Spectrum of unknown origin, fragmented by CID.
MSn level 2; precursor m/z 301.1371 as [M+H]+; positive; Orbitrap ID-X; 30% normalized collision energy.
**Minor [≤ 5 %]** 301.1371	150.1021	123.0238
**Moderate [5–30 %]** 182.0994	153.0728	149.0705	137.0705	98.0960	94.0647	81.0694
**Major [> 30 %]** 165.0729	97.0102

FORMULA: C17H20N2OS
SMILES: O=C(NCC1(c2cccs2)CCCC1)Nc1ccccc1
